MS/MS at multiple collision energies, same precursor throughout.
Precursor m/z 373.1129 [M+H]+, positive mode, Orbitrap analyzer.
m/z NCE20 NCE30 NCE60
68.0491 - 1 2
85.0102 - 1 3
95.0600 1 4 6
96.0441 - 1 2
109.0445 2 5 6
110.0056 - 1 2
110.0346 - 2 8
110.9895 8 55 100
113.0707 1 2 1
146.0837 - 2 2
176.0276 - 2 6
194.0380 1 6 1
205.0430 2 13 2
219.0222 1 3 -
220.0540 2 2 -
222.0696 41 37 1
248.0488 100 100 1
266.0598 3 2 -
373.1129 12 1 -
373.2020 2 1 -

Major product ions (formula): 248.0488 C11H10N3O2S+, 222.0696 C10H12N3OS+, 205.0430 C10H9N2OS+
State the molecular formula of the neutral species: C18H17FN4O2S
In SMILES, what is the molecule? O=C(NCc1cccc(F)c1)N1CCC(c2noc(-c3cccs3)n2)C1
